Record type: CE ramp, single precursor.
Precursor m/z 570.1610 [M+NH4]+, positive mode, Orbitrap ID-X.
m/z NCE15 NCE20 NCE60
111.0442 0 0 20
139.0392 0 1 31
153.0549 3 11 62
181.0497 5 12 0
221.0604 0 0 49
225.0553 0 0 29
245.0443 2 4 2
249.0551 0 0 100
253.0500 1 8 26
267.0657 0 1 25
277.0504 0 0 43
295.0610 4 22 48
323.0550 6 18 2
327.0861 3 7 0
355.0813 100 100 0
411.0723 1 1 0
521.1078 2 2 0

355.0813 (C19H15O7+) is most intense at low collision energy but is overtaken by 249.0551 (C16H9O3+) at high collision energy.
Q: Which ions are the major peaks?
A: 355.0813 C19H15O7+; 323.0550 C18H11O6+; 295.0610 C17H11O5+; 277.0504 C17H9O4+; 267.0657 C16H11O4+; 253.0500 C15H9O4+; 249.0551 C16H9O3+; 225.0553 C14H9O3+
Q: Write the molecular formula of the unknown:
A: C28H24O12
Q: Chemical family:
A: Phenylpropanoids and polyketides / 2-arylbenzofuran flavonoids
Q: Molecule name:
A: Monomethyl lithospermate
Q: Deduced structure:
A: C(=CC(=O)OC(Cc1ccc(O)c(O)c1)C(=O)O)c1ccc(O)c2c1C(C(=O)OC)C(c1ccc(O)c(O)c1)O2
